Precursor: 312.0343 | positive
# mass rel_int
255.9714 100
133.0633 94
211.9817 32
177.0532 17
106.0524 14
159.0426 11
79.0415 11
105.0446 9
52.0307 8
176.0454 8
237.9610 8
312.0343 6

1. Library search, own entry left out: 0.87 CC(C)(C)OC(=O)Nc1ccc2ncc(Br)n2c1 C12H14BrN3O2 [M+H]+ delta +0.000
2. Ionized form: [M+H]+
3. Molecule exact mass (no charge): 311.0269
4. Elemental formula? C12H14BrN3O2
5. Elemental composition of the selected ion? C12H15BrN3O2+
6. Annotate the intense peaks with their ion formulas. 255.9714 C8H7BrN3O2+, 237.9610 C8H5BrN3O+, 211.9817 C7H7BrN3+, 177.0532 C8H7N3O2+, 176.0454 C8H6N3O2+, 159.0426 C8H5N3O+, 133.0633 C7H7N3+
7. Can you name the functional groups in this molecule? carbamate, benzene ring, pyrazole, aryl bromide
8. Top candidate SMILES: CC(C)(C)OC(=O)Nc1cc2cn[nH]c2cc1Br
9. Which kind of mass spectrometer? Orbitrap ID-X, MSn scans merged into one pseudo-MS2
10. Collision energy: NCE 20/30/40/60 merged
